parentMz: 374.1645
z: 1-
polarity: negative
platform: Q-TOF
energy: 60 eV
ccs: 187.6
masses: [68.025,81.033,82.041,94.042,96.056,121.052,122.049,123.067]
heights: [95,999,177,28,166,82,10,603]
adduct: [M+HCOO]-
formula: C17H20FN5O
smiles: C(=O)(NCC1(Cc2ccc(F)cc2)CC1)N1CCn2ncnc2C1
